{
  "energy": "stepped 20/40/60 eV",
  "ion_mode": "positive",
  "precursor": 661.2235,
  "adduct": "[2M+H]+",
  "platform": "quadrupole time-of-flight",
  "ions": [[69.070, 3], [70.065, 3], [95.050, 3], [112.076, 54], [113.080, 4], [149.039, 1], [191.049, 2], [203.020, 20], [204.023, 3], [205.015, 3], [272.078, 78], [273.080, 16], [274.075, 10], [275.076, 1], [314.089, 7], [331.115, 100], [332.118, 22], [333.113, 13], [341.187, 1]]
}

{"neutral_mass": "330.1072", "formula": "C14H22N2O3S2", "rdbe": "5", "smiles": "CC(C)(C)c1ccc(S(=O)(=O)NC2(CC(N)=O)CCC2)s1"}
